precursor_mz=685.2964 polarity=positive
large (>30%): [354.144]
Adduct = [2M+Na]+
Formula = C17H21N3O4
Instrument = Bruker timsTOF Pro 2
Collision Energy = 20/40/60 eV combined
Ccs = 245.4
